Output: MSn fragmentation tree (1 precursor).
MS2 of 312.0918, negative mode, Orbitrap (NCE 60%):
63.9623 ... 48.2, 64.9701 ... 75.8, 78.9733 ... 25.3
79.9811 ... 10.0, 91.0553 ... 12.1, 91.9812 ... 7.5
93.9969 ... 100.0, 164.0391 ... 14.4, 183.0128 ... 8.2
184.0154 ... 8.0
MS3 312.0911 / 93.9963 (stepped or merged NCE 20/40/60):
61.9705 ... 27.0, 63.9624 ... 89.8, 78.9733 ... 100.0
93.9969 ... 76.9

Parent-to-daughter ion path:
C14H18NO5S-, minus C13H14O3 gives CH4NO2S-
Precursor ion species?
[M-H]-
Which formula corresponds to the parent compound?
C14H19NO5S
Candidate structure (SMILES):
OC(=O)c1ccc(CCNS(=O)(=O)CC2CCCO2)cc1
